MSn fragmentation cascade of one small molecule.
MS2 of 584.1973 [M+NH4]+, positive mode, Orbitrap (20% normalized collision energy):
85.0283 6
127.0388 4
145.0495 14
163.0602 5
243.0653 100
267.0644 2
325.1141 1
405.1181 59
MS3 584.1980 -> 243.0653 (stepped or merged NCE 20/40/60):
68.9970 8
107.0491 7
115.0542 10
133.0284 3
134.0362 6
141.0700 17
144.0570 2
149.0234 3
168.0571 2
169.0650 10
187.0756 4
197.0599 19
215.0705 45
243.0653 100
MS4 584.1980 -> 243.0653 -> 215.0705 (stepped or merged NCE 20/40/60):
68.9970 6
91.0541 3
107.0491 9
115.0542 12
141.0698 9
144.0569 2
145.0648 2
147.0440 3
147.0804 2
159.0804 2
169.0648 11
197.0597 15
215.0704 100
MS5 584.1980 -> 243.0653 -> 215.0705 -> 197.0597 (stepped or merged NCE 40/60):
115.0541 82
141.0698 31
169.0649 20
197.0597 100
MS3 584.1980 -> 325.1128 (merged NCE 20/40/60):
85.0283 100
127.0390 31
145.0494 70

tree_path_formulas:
C26H34NO14+ -(C12H23NO10)-> C14H11O4+ -(CO)-> C13H11O3+ -(H2O)-> C13H9O2+
Empirical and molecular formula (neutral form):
C26H30O14
To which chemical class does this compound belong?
2-arylbenzofuran flavonoids
Q: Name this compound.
Mulberroside F
Deduced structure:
OCC1OC(Oc2cc(O)cc(-c3cc4ccc(OC5OC(CO)C(O)C(O)C5O)cc4o3)c2)C(O)C(O)C1O
